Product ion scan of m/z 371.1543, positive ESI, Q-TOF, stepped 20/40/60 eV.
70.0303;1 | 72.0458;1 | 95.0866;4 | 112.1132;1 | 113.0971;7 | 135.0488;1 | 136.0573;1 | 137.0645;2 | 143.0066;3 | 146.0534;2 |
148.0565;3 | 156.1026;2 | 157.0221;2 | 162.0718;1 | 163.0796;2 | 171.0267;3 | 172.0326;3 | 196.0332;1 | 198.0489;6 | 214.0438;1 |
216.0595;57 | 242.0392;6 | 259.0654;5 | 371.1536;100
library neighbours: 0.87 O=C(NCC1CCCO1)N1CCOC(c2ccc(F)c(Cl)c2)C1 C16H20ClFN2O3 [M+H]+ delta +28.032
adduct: [M+H]+
candidate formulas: C20H28Cl2O2 (+1.0 ppm), C18H24ClFN2O3 (+2.9 ppm), C18H21F3N2O3 (-9.2 ppm); 92 CHNOPSFCl formulas within 10 ppm
formula: C18H24ClFN2O3
fragments: 259.0654 C11H13ClFN2O2+; 216.0595 C10H12ClFNO+; 198.0489 C10H10ClFN+; 148.0565 C9H7FN+; 143.0066 C7H5ClF+; 113.0971 C7H13O+; 95.0866 C7H11+
smiles: CCC(NC(=O)N1CCOC(c2ccc(F)c(Cl)c2)C1)C1CCCO1
